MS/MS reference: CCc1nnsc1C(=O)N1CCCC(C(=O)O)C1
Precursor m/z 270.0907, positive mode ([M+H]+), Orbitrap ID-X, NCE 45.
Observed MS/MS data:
270.0905; 7%
170.0596; 7%
169.0756; 3%
128.0701; 60%
115.0320; 25%
106.0284; 10%
94.0647; 2%
84.0804; 100%
72.0440; 3%
67.0539; 3%
62.0181; 3%
56.0492; 18%
